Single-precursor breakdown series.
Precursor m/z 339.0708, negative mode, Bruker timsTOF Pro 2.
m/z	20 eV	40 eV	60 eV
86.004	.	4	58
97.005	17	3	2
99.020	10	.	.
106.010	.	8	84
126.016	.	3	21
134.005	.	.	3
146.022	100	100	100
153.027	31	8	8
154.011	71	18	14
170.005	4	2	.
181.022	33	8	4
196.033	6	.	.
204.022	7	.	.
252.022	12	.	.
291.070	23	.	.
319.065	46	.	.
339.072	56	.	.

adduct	[M-H]-
fragments	319.065 C14H9F2N4O3-; 291.070 C13H9F2N4O2-; 181.022 C8H3F2N2O-; 154.011 C7H2F2NO-; 153.027 C7H3F2N2-; 146.022 C6H3F3N-; 126.016 C6H2F2N-; 106.010 C6HFN-
formula	C14H11F3N4O3
smiles	O=C(NCc1nc(C2CC2)no1)C(=O)Nc1ccc(F)c(F)c1F
